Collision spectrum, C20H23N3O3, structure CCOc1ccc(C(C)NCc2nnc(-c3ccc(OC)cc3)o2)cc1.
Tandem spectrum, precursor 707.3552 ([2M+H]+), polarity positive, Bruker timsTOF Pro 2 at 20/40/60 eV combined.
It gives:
[121.0650, 13] [149.0967, 100] [177.0662, 4] [189.0665, 2] [206.0929, 17] [354.1818, 13]
CCS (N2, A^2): 273.5
